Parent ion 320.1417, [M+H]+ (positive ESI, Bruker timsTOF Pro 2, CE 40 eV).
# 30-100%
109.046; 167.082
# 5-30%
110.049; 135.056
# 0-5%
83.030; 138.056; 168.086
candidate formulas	C13H19F2N3O4 (+0.2 ppm), C16H18FN3O3 (+3.8 ppm), C14H20F3N3S (+4.5 ppm), C11H19ClFN7O (+6.5 ppm), C15H26ClNO2S (-8.9 ppm); 43 CHNOPSFCl formulas within 10 ppm
formula	C16H18FN3O3
precursor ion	C16H19FN3O3+
fragments	109.046 C7H6F+
groups	ester; amide; methoxy; benzene ring; pyrazole; aryl fluoride
smiles	n1c(C)c(C(=O)OC)c(C)n1CC(=O)NCc1ccccc1F
name	methyl 1-({[(2-fluorophenyl)methyl]carbamoyl}methyl)-3,5-dimethyl-1H-pyrazole-4-carboxylate
